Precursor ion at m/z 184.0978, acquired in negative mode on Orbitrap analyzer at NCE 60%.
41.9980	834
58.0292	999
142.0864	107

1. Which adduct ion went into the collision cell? [M-H]-
2. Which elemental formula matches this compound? C9H15NO3
3. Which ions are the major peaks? 58.0292 C2H4NO-; 41.9980 CNO-
4. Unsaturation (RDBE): 3
5. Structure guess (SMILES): CC(=O)N1CCCCC1CC(=O)O
6. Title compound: 1-Acetyl-2-piperidineacetic Acid
